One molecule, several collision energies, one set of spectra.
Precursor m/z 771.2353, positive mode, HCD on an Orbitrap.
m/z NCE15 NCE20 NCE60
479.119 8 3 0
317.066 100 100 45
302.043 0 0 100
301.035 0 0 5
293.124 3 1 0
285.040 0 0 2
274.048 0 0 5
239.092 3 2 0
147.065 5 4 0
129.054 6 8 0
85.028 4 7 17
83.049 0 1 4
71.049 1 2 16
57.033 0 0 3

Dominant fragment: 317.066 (C16H13O7+) at low energy, 302.043 (C15H10O7+) at high energy.
Ion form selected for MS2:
[M+H]+
Key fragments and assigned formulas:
317.066 C16H13O7+, 302.043 C15H10O7+, 85.028 C4H5O2+, 71.049 C4H7O+
Deduce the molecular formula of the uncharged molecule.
C34H42O20
Q: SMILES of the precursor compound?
c1(O)c(OC)c(O)cc2oc(-c3ccc(O)cc3)c(OC3OC(COC4OC(C)C(O)C(O)C4O)C(O)C(O)C3OC3OC(C)C(O)C(O)C3O)c(=O)c12
